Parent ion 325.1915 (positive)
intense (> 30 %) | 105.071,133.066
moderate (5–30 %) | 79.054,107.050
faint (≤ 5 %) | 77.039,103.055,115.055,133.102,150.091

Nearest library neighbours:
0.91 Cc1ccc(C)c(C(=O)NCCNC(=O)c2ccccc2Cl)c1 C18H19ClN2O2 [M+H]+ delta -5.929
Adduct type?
[M+H]+
Which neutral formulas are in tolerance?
C20H24N2O2 (+1.4 ppm), C17H25FN2O3 (-2.2 ppm), C10H25FN8OS (-4.3 ppm), C12H29ClN6S (-6.4 ppm), C15H22F2N6 (-9.8 ppm); 27 CHNOPSFCl formulas within 10 ppm
Neutral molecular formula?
C20H24N2O2
MS2 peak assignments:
133.066 C9H9O+, 107.050 C7H7O+, 105.071 C8H9+
Structural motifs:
urea; benzene ring
What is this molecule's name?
3-[(2,3-dihydro-1-benzofuran-3-yl)methyl]-1-[1-(2-methylphenyl)propan-2-yl]urea
Canonical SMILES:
N(CC1COc2ccccc21)C(=O)NC(C)Cc1ccccc1C
Which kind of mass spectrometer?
Bruker timsTOF Pro 2
Which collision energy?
40 eV
Collision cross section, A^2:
171.7
